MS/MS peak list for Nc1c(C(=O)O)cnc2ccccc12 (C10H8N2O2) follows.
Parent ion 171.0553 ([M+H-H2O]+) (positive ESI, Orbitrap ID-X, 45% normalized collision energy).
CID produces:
#m/e | abundance
89.0384 | 0.102
116.0493 | 0.229
128.0493 | 1.000
129.0445 | 0.383
171.0552 | 0.141
